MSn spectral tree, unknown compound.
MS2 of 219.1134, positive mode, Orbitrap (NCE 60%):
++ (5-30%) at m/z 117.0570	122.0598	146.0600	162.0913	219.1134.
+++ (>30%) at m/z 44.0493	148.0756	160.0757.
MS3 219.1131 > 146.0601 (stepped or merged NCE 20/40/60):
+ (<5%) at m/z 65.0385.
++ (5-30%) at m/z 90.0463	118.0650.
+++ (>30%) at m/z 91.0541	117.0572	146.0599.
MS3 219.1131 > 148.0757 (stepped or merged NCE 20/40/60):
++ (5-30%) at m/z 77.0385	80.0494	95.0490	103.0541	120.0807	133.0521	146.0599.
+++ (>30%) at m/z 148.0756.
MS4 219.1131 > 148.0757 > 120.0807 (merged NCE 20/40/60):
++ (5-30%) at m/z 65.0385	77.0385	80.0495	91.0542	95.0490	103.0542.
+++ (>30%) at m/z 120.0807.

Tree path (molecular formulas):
C12H15N2O2+ -(C3H7NO)-> C9H8NO+
C12H15N2O2+ -(C3H5NO)-> C9H10NO+ -(CO)-> C8H10N+
- Ion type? [M+H]+
- Which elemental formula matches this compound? C12H14N2O2
- Assigned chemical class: Lupin alkaloids
- Which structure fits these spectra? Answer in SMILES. O=CN1CC2CC(C1)c1cccc(=O)n1C2
- Molecule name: N-Formylcytisine
- Usual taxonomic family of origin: Fabaceae
